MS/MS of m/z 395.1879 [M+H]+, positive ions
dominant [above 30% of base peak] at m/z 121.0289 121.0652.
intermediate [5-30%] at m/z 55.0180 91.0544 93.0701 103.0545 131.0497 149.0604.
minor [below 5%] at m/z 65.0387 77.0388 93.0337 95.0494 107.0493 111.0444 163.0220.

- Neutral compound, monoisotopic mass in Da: 394.1805
- Formulas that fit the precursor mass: C22H23FN4O2 (+0.3 ppm), C14H25ClF2N8O (-0.4 ppm), C14H27FN6O4S (+2.0 ppm), C17H26F4N4S (-2.0 ppm), C17H26N6O3S (+4.9 ppm); 51 CHNOPSFCl formulas within 5 ppm
- Give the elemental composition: C22H23FN4O2
- PRECURSOR_FORMULA: C22H24FN4O2+
- Enter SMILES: CCOc1ccccc1C(=O)N1CCN(c2nccn2-c2ccccc2F)CC1
- Instrument: Orbitrap ID-X
- CE: NCE 60%
